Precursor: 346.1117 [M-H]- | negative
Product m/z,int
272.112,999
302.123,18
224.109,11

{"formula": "C18H21NO4S", "fragments": "272.112 C16H18NOS-", "smiles": "COc1cccc(C(C(=O)O)N2CC(CO)C(c3ccsc3)C2)c1", "instrument": "Bruker timsTOF Pro 2", "collision_energy": "20 eV", "ccs": "266.2"}
